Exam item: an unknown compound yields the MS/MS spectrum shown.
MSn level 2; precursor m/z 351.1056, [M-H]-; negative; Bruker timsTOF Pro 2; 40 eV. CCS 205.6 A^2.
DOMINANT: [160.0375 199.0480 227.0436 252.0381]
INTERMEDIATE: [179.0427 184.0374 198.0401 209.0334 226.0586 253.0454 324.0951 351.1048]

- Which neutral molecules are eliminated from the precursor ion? CHN (hydrogen cyanide) to 324.0951
- Empirical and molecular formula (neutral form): C16H15F3N4O2
- Resolved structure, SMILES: O=C1CCCC(C(=O)Nc2cnn(-c3ccc(C(F)(F)F)cc3)c2)N1
